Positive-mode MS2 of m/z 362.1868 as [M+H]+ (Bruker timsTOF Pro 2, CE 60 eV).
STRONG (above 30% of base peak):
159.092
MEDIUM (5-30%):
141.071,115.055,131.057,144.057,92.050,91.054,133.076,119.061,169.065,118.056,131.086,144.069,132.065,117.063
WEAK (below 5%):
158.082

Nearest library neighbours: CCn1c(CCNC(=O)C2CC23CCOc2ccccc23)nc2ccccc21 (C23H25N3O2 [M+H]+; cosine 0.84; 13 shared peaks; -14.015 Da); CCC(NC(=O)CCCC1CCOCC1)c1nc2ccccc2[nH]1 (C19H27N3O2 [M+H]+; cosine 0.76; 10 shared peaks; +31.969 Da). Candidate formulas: C15H28F4NO2P (+0.4 ppm), C15H23N9S (-0.5 ppm), C22H23N3O2 (+1.4 ppm); 59 CHNOPSFCl formulas within 10 ppm. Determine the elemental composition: C22H23N3O2. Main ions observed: 159.092 C10H11N2+, 141.071 C11H9+, 115.055 C9H7+, 92.050 C6H6N+, 91.054 C7H7+. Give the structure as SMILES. c12ccccc1OCCC21CC1C(=O)NC(C)c1nc2ccccc2n1C.
